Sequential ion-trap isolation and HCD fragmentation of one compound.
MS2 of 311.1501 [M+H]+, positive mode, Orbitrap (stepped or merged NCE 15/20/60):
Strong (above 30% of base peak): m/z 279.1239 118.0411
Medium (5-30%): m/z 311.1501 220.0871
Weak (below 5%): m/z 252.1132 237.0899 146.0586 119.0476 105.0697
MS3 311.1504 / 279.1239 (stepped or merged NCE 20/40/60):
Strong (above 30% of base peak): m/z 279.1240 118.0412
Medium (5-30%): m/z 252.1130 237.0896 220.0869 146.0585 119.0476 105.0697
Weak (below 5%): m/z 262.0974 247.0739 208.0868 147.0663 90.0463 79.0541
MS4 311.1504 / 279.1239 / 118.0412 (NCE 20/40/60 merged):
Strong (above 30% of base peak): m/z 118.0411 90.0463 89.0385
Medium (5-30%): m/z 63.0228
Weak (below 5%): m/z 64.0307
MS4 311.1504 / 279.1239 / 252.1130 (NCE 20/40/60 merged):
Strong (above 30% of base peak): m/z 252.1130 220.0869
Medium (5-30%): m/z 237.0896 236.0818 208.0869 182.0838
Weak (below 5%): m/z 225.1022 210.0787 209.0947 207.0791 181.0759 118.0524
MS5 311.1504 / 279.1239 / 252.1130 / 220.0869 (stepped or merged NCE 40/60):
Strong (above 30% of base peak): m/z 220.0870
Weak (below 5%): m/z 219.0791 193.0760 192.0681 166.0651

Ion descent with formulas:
C17H19N4O2+, minus CH4O gives C16H15N4O+, minus C8H9N4 gives C8H6O+
C17H19N4O2+, minus CH4O gives C16H15N4O+, minus CHN gives C15H14N3O+, minus CH4O gives C14H10N3+
- Neutral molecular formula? C17H18N4O2
- Canonical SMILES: COc1ccccc1C(CNc1ncnc2cnccc12)OC
- Which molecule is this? N-[2-Methoxy-2-(2-methoxyphenyl)ethyl]pyrido[3,4-d]pyrimidin-4-amine
